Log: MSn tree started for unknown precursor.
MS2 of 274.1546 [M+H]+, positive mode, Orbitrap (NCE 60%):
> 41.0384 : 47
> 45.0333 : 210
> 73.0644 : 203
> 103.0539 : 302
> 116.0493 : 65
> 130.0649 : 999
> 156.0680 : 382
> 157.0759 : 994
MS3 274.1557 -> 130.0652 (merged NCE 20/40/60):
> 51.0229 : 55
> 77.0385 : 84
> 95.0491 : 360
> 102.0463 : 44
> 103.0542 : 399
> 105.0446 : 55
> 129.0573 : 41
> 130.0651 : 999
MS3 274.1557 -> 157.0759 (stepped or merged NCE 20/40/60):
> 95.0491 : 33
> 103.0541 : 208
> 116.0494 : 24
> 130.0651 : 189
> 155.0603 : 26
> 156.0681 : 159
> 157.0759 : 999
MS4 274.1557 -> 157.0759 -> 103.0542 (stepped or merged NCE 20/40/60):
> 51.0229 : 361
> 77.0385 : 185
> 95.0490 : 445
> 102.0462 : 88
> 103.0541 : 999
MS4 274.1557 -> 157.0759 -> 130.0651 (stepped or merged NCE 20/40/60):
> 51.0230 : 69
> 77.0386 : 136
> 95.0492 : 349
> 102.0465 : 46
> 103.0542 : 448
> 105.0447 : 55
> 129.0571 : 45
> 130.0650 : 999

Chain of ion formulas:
C15H20N3O2+ -(C6H12N2O2)-> C9H8N+
C15H20N3O2+ -(C5H11NO2)-> C10H9N2+ -(C2H2N2)-> C8H7+
C15H20N3O2+ -(C5H11NO2)-> C10H9N2+ -(CHN)-> C9H8N+
Formula	C15H19N3O2
Smiles	COCC(C)C(=O)NCc1ccccc1-n1ccnc1
